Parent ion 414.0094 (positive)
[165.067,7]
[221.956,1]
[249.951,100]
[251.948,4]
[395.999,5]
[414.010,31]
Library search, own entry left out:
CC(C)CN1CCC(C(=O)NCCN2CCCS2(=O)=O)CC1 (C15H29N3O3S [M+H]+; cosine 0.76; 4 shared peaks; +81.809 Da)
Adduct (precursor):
[M+H]+
State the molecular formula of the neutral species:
C18H12BrN3O4
Formula, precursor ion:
C18H13BrN3O4+
Inferred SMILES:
Cn1c(=O)oc2cc(NC(=O)c3c(O)cnc4c(Br)cccc34)ccc21
MS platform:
Bruker timsTOF Pro 2
Collision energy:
20 eV
CCS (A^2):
190.6
